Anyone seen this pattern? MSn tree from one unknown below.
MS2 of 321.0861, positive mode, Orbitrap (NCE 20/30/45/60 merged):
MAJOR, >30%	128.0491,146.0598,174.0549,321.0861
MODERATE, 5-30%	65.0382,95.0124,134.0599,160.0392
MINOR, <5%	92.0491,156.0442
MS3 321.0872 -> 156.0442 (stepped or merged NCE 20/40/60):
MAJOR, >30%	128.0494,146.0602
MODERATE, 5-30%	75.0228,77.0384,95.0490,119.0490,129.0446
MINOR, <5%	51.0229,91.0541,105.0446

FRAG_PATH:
C18H13N2O4+ -(C8H7NO3)-> C10H6NO+
{"adduct": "[M+H]+", "formula": "C18H12N2O4", "smiles": "c1c(COC(=O)c2ccc3ccccc3n2)noc1-c1ccco1"}
